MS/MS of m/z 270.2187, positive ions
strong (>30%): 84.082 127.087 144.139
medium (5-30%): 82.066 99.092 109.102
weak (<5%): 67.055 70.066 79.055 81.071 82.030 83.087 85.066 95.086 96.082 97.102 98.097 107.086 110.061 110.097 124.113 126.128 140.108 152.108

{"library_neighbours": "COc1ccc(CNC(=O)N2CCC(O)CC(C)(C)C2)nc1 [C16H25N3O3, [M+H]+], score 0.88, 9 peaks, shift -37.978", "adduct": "[M+H]+", "candidate_formulas": "C14H27N3O2 (+4.1 ppm), C9H25F2N7 (-9.4 ppm), C7H24FN9O (+9.8 ppm)", "formula": "C14H27N3O2", "precursor_ion": "C14H28N3O2+", "fragments": "144.139 C8H18NO+, 127.087 C6H11N2O+, 84.082 C5H10N+", "diagnostic_ions": "70.066 = pyrrolinium (proline/pyrrolidine immonium)", "smiles": "O=C(NCC1CCCN1)N1CCCC(CCO)CC1", "instrument": "Bruker timsTOF Pro 2", "collision_energy": "40 eV", "ccs": "160.4"}
